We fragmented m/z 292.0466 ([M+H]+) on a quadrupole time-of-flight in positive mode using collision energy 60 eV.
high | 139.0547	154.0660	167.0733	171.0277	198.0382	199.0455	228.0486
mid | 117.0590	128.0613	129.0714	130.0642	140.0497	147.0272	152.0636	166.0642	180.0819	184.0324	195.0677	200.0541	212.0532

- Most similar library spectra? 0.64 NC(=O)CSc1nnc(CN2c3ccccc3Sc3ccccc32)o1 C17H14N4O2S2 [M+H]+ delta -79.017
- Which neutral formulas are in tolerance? C14H13NO2S2 (+1.9 ppm), C10H9F3N3O2P (+3.0 ppm), C8H9F4NO6 (+9.4 ppm); 50 CHNOPSFCl formulas within 10 ppm
- What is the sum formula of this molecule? C14H13NO2S2
- Predicted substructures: aniline nitrogen; sulfonamide; benzene ring; thiophene; alkyne
- Enter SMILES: C#Cc1cccc(NS(=O)(=O)c2ccc(CC)s2)c1
